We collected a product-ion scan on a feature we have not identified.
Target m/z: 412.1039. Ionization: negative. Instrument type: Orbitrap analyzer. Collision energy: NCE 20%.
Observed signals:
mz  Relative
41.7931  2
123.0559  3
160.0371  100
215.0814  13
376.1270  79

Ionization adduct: [M+Cl]-
What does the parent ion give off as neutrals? ClH (hydrogen chloride) to 376.1270
Give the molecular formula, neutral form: C19H18F3N3O2
Molecular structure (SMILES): O=C(NCC1CC(=O)N(c2ccccc2)C1)Nc1ccccc1C(F)(F)F
